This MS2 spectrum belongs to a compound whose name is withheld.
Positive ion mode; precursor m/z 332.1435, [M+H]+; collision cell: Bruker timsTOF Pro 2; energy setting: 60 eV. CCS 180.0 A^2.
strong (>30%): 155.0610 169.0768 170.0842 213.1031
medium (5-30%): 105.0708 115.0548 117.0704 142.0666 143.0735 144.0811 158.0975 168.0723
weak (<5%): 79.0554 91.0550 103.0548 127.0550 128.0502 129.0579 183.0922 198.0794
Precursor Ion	C17H22N3O2S+
Formula	C17H21N3O2S
Rdbe	9
Name	4-[1-(3,5-dimethylphenyl)-5-methyl-1H-pyrazole-3-carbonyl]-1lambda4-thiomorpholin-1-one
Smiles	Cc1cc(C)cc(-n2nc(C(=O)N3CCS(=O)CC3)cc2C)c1
